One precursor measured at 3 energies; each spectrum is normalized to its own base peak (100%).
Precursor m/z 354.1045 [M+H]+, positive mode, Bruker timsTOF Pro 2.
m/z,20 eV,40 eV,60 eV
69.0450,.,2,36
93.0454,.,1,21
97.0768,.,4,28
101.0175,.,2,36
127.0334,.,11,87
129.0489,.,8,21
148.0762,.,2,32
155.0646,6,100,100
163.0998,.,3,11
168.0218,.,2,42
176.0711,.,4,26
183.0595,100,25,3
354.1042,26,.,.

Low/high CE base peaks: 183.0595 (C8H11N2OS+) / 155.0646 (C7H11N2S+).
Chemical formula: C16H20ClN3O2S. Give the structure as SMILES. CCn1ccnc1SC(C)C(=O)Nc1cc(C)c(Cl)cc1OC. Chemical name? N-(4-chloro-2-methoxy-5-methylphenyl)-2-[(1-ethyl-1H-imidazol-2-yl)sulfanyl]propanamide.
